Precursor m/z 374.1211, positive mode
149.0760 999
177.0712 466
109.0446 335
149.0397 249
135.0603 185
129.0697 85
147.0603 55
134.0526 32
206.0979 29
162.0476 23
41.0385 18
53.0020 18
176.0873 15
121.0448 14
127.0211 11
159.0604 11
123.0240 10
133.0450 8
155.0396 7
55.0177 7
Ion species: [M+H]+
Formula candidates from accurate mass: C13H23ClF2N3O3P (+1.2 ppm), C12H16FN7O6 (-2.1 ppm), C20H20FNO3S (-2.6 ppm), C11H19F3N5O4P (+3.1 ppm), C10H24ClN7O2S2 (+4.5 ppm); 54 CHNOPSFCl formulas within 5 ppm
Top-ranked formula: C20H20FNO3S
Label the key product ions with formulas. 177.0712 C11H10FO+, 149.0760 C10H10F+, 149.0397 C9H6FO+, 135.0603 C9H8F+, 109.0446 C7H6F+
Inferred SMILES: CC(=O)Oc1cc2c(s1)CCN(C(C(=O)C1CC1)c1ccccc1F)C2
What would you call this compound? Prasugrel
Instrument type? Orbitrap ID-X
Energy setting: NCE 60%
